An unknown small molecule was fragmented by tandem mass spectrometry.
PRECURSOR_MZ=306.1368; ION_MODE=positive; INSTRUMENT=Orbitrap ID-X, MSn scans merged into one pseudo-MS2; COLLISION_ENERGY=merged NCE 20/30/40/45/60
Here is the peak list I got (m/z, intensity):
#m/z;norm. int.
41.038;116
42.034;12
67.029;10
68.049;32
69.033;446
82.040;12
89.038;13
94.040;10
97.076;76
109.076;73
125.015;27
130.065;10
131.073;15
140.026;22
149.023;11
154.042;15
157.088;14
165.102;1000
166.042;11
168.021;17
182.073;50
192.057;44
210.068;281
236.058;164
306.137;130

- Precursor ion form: [M+H]+
- Deduce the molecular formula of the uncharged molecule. C16H20ClN3O
- Can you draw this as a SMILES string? Cc1cc(C)n(CC(C)C(=O)Nc2cc(Cl)ccc2C)n1
- Name: N-(5-chloro-2-methylphenyl)-3-(3,5-dimethyl-1H-pyrazol-1-yl)-2-methylpropanamide
